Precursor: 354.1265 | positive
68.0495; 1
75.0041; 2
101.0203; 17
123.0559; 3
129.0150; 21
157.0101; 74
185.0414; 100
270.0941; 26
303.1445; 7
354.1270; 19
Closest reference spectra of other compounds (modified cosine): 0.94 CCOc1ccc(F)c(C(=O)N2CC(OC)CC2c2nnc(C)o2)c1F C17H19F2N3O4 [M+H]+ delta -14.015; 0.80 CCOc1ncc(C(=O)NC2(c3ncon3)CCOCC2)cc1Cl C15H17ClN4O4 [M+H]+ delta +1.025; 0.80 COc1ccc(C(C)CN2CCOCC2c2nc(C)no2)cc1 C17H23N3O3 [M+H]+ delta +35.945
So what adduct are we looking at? [M+H]+
Top-ranked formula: C16H17F2N3O4
Output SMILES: CCOc1ccc(F)c(C(=O)N2CC(O)CC2c2nc(C)no2)c1F
Which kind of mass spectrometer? Bruker timsTOF Pro 2
Which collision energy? stepped 20/40/60 eV
CCS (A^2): 177.9
